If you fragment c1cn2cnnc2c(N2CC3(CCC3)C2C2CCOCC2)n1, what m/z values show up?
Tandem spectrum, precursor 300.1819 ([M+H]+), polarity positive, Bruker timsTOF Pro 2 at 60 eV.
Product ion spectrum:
67.0297: 9,
77.0394: 21,
79.0549: 13,
81.0705: 4,
82.0408: 39,
83.0486: 8,
91.0552: 20,
93.0704: 4,
94.0407: 64,
95.0360: 3,
105.0704: 5,
109.0512: 25,
120.0436: 3,
121.0515: 100,
136.0621: 25,
148.0624: 32
